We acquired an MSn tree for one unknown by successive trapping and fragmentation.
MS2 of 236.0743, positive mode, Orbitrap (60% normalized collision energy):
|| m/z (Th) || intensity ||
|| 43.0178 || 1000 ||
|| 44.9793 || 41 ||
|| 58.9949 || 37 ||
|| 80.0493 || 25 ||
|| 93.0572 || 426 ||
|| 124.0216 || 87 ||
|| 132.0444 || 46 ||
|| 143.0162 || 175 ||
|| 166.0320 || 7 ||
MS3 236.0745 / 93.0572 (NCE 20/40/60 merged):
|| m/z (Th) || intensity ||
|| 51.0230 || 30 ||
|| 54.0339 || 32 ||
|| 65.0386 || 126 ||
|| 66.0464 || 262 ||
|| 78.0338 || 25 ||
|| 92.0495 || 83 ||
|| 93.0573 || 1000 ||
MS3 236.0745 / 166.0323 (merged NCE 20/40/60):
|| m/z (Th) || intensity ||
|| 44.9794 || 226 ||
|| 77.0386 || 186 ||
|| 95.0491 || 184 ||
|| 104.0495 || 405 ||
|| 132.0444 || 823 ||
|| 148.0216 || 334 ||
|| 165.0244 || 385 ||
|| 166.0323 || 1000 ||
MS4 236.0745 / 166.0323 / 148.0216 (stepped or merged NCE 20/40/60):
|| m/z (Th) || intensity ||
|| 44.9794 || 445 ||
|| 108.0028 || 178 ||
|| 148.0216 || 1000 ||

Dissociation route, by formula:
C12H14NO2S+, minus C6H7O2S gives C6H7N+
C12H14NO2S+, minus C4H6O gives C8H8NOS+, minus H2O gives C8H6NS+
How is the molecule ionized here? [M+H]+. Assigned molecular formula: C12H13NO2S. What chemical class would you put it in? Benzene and substituted derivatives / Anilides. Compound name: Carboxin. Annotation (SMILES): CC1=C(C(=O)Nc2ccccc2)SCCO1.
